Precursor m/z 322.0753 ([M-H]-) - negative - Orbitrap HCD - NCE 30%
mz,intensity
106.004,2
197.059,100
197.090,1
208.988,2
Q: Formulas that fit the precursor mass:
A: C18H14ClN3O (+0.1 ppm), C13H19F2NO2S2 (+0.2 ppm), C9H15F5N3O2P (+1.2 ppm), C7H19ClFN5O4S (-1.4 ppm), C8H14F5N5OS (-4.2 ppm); 32 CHNOPSFCl formulas within 5 ppm
Q: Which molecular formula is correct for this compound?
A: C18H14ClN3O
Q: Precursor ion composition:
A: C18H13ClN3O-
Q: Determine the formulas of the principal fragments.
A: 197.059 C11H7N3O-
Q: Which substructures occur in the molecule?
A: nitrile, benzene ring, aryl chloride
Q: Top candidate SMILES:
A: c1(C#N)nc(-c2cccc(C)c2)oc1NCc1ccccc1Cl
